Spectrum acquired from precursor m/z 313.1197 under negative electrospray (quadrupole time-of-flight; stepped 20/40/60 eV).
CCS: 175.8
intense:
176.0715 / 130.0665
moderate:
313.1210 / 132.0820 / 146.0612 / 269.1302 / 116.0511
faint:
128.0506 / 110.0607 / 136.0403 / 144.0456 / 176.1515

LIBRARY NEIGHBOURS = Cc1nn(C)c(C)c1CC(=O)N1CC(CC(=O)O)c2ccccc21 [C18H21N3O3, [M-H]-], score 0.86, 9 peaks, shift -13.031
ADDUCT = [M-H]-
FORMULA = C17H18N2O4
PRECURSOR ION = C17H17N2O4-
SMILES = Cc1noc(C)c1CC(=O)N1CC(CC(=O)O)c2ccccc21
